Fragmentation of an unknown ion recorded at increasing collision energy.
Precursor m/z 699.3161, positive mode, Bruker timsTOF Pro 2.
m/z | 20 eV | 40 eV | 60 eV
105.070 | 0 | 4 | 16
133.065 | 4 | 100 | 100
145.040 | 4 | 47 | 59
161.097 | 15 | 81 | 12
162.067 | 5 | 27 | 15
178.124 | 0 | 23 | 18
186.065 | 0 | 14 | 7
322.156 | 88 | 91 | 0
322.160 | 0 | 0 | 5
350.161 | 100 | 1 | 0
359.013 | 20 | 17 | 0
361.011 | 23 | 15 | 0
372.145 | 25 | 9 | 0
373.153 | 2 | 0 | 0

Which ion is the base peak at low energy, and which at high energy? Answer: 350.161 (C19H20N5O2+) and 133.065 (C9H9O+), respectively.
{"adduct": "[2M+H]+", "fragments": "350.161 C19H20N5O2+; 178.124 C11H16NO+; 161.097 C11H13O+; 133.065 C9H9O+; 105.070 C8H9+", "formula": "C19H19N5O2", "smiles": "CCOc1ccc2c(c1)CN(C(=O)c1ccccc1-n1cnnn1)CC2"}
